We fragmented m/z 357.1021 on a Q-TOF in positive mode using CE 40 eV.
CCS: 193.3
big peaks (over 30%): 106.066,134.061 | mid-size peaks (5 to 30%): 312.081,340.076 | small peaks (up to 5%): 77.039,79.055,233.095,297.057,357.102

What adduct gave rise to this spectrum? [M+H]+. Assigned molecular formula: C17H16N4O3S. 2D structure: CS(=O)(=O)c1ccc2ncnc(NCc3ccc(C(N)=O)cc3)c2c1. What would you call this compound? 4-{[(6-methanesulfonylquinazolin-4-yl)amino]methyl}benzamide.
